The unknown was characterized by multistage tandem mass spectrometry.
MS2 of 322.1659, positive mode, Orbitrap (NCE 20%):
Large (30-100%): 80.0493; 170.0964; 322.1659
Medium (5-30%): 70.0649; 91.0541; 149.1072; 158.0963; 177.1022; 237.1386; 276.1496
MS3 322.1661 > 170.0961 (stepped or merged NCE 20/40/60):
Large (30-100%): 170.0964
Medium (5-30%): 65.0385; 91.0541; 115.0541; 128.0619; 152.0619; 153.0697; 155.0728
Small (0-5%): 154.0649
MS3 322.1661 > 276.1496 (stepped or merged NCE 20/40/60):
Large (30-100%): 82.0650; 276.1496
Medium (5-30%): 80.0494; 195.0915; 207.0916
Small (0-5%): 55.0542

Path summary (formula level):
C18H20N5O+ -(H2N2O)-> C18H18N3+
{"adduct": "[M+H]+", "formula": "C18H19N5O", "smiles": "O=C(Cn1cccc1)N1CCC(n2cc(-c3ccccc3)nn2)C1"}
